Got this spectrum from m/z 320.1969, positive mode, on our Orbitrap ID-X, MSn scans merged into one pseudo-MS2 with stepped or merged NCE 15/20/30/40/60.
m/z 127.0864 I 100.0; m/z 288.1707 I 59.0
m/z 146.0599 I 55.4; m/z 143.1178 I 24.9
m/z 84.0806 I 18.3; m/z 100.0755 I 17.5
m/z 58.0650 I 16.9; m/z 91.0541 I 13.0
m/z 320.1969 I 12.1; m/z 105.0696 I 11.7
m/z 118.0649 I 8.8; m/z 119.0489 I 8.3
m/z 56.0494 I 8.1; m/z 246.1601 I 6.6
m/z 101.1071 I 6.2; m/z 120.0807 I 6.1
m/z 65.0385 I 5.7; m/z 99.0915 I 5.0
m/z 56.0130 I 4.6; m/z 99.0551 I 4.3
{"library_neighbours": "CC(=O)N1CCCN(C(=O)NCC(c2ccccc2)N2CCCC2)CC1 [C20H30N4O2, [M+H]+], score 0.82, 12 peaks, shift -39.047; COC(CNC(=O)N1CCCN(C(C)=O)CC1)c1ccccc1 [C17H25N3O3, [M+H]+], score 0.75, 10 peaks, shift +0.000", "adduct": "[M+H]+", "neutral_mass": "319.1896", "formula": "C17H25N3O3", "rdbe": "7", "groups": "amide; methoxy; urea; benzene ring", "smiles": "c1cccc(COC)c1CNC(=O)N1CCCN(C(C)=O)CC1"}
